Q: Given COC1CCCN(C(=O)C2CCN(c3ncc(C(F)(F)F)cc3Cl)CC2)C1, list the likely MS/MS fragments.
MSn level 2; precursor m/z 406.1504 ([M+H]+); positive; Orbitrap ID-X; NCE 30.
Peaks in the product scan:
peaks = [(406.150, 91), (291.051, 999), (263.055, 277), (210.149, 39), (209.008, 224), (138.994, 21), (116.107, 315), (84.080, 75)]
